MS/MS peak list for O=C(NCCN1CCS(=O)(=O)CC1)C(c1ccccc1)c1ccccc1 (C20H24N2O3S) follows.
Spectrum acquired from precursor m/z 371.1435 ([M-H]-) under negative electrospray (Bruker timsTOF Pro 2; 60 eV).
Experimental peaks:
BEGIN PEAKS
123.0761	0.03
165.0709	0.55
165.0786	0.08
167.0865	1.00
168.0949	0.04
END PEAKS
Ion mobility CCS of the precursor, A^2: 189.9
